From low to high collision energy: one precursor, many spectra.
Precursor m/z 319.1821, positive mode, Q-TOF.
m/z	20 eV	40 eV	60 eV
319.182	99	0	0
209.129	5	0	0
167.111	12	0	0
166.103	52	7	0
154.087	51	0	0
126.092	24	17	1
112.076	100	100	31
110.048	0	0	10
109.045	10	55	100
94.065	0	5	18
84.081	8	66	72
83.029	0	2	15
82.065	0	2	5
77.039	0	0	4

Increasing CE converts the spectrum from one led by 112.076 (C6H10NO+) to one led by 109.045 (C7H6F+).
1. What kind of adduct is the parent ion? [M+H]+
2. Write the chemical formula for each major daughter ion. 167.111 C10H14FN+; 166.103 C10H13FN+; 154.087 C8H12NO2+; 126.092 C7H12NO+; 112.076 C6H10NO+; 109.045 C7H6F+; 94.065 C6H8N+; 84.081 C5H10N+
3. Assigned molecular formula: C18H23FN2O2
4. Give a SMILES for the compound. CC(=O)N1CCC(C(=O)N(Cc2cccc(F)c2)C2CC2)CC1
5. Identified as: 1-acetyl-N-cyclopropyl-N-[(3-fluorophenyl)methyl]piperidine-4-carboxamide
